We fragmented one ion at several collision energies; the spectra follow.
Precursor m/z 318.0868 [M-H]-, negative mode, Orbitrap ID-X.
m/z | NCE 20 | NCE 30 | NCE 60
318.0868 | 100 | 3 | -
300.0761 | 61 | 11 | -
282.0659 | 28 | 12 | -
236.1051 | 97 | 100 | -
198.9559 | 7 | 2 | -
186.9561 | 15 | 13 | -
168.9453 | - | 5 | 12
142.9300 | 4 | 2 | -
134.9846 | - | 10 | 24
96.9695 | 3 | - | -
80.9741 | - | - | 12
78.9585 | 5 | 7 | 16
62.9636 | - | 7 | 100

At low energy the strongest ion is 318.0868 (C9H22NO7P2-), but at high energy 62.9636 (O2P-) outgrows it.
Q: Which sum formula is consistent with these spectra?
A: C9H23NO7P2
Q: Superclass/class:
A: Bisphosphonates
Q: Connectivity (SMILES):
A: CCCCCN(C)CCC(O)(P(=O)(O)O)P(=O)(O)O
Q: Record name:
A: Ibandronic Acid
